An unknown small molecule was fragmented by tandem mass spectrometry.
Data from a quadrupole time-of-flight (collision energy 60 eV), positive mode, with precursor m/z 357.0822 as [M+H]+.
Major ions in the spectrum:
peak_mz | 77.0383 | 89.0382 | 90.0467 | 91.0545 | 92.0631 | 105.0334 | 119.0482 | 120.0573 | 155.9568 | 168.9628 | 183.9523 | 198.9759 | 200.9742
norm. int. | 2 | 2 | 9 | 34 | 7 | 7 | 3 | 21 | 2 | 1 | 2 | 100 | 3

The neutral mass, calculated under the [M+H]+ assumption, is 357.0822 - 1.0073 = 356.0749 Da.
Allowing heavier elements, C15H21BrN2O3 fits at +3.8 ppm (RDBE 6).
Main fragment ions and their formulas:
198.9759 C8H8BrO+, loss of C7H14N2O2
120.0573 C8H8O+, loss of C7H14BrN2O2
105.0334 C7H5O+, loss of C8H17BrN2O2
92.0631 C7H8+, loss of C8H14BrN2O3
91.0545 C7H7+, loss of C8H15BrN2O3; benzyl/tropylium
90.0467 C7H6+, loss of C8H16BrN2O3
Substructure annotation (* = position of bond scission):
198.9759 *Cc1ccc(OC)cc1Br
120.0573 *Cc1ccc(OC)cc1*
105.0334 *c1ccc(OC)cc1*
Identified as COCC1(C(N)=O)CCCN1Cc1ccc(OC)cc1Br (molecular formula C15H21BrN2O3).
